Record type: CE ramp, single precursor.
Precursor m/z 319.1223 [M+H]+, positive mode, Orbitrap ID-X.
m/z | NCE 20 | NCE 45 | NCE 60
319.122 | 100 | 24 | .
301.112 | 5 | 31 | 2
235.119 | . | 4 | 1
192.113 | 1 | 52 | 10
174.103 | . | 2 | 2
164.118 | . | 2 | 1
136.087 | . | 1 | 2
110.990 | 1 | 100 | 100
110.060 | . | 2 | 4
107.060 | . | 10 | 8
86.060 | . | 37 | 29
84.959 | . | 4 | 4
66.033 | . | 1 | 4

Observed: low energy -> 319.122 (C15H19N4O2S+) base peak; high energy -> 110.990 (C5H3OS+) base peak.
Fragments: 301.112 C15H17N4OS+, 192.113 C10H14N3O+, 110.990 C5H3OS+, 86.060 C4H8NO+
Formula: C15H18N4O2S
Smiles: Cc1cc(N2CCOCC2)nc(CNC(=O)c2cccs2)n1
